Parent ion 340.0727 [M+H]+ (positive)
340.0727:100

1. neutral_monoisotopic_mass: 339.0654
2. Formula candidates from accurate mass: C10H18N3O6PS (+0.1 ppm), C14H15Cl2N5O (+0.2 ppm), C17H10FN3O4 (-0.3 ppm); 54 CHNOPSFCl formulas within 5 ppm
3. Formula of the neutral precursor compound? C14H15Cl2N5O
4. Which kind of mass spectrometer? Orbitrap ID-X
5. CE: 20% (normalized)
